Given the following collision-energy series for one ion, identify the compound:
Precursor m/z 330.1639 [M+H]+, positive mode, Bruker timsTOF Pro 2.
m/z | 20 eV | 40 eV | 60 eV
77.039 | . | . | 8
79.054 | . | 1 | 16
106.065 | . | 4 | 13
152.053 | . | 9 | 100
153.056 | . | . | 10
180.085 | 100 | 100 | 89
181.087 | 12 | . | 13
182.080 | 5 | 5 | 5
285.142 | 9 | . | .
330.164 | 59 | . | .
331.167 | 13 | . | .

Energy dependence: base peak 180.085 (C10H14NS+) at low CE -> 152.053 (C8H10NS+) at high CE.
What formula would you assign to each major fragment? 180.085 C10H14NS+; 152.053 C8H10NS+; 106.065 C7H8N+; 79.054 C6H7+. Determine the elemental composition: C18H23N3OS. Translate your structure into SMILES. NC(=O)C(NCCCc1nc2c(s1)CCCC2)c1ccccc1.
